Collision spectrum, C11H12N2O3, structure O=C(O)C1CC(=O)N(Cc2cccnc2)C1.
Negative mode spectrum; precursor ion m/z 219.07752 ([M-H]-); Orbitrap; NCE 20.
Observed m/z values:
peak_mz: 41.99812,103.02969,105.04534,133.04016,175.08698,189.06628,219.07666
Relative: 3,8,5,13,38,7,100
ion: CNO-,C6H3N2-,C6H5N2-,C7H5N2O-,C10H11N2O-,C10H9N2O2-,C11H11N2O3-
